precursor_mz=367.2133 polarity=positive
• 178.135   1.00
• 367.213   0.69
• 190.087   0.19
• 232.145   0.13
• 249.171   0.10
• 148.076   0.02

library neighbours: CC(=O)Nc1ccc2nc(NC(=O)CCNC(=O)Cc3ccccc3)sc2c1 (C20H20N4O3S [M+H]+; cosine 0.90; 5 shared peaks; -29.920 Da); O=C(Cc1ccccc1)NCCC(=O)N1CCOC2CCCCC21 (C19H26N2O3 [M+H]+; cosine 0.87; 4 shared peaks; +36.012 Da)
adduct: [M+H]+
neutral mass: 366.2056
candidate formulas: C21H26N4O2 (+1.2 ppm), C13H31ClN8S (-5.6 ppm), C14H31N4O5P (+7.7 ppm); 42 CHNOPSFCl formulas within 10 ppm
formula: C21H26N4O2
rdbe: 11
name: N-{3-[4-(4-methylpyrimidin-2-yl)piperidin-1-yl]-3-oxopropyl}-2-phenylacetamide
smiles: Cc1ccnc(C2CCN(C(=O)CCNC(=O)Cc3ccccc3)CC2)n1
instrument: Bruker timsTOF Pro 2
collision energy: 20 eV
ccs: 181.2
